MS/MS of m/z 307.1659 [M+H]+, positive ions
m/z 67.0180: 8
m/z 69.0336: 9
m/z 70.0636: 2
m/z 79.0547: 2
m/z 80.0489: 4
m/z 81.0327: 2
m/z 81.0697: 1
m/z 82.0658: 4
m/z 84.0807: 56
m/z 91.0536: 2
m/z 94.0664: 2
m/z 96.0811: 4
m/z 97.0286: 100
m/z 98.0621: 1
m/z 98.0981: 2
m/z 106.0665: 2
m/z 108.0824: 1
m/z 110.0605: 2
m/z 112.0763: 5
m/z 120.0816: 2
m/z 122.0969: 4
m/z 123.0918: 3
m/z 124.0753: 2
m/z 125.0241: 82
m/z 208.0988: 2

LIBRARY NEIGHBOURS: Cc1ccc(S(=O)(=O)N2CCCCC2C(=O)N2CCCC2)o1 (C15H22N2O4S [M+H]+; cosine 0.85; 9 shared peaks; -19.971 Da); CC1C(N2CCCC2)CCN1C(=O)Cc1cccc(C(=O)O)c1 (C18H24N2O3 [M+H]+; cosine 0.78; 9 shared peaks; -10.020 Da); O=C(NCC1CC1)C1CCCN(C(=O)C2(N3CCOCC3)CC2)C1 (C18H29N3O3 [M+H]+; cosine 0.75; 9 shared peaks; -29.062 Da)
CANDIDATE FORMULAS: C16H22N2O4 (+2.2 ppm), C16H25ClF2O (+7.9 ppm), C16H23ClN4 (-8.2 ppm); 24 CHNOPSFCl formulas within 10 ppm
FORMULA: C16H22N2O4
FRAGMENTS: 125.0241 C6H5O3+; 122.0969 C8H12N+; 112.0763 C6H10NO+; 97.0286 C5H5O2+; 84.0807 C5H10N+; 80.0489 C5H6N+; 69.0336 C4H5O+; 67.0180 C4H3O+
DIAGNOSTIC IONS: 84.0807 = tetrahydropyridinium (piperidine type)
SMILES: c1oc(CN2CCCC(C(=O)NCC3CC3)C2)cc(=O)c1O
NAME: N-(cyclopropylmethyl)-1-[(5-hydroxy-4-oxo-4H-pyran-2-yl)methyl]piperidine-3-carboxamide
INSTRUMENT: Bruker timsTOF Pro 2
COLLISION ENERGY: 60 eV
CCS: 177.7
